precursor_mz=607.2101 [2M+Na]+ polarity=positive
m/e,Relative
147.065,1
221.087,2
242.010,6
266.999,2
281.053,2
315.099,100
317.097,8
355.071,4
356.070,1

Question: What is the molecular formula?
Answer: C11H20N2O5S
Question: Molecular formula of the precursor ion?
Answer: C22H40N4NaO10S2+
Question: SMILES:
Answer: CCN(CC)S(=O)(=O)CC(=O)N1CCCC1C(=O)O
Question: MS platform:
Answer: Bruker timsTOF Pro 2
Question: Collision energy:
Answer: 40 eV
Question: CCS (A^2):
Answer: 228.9
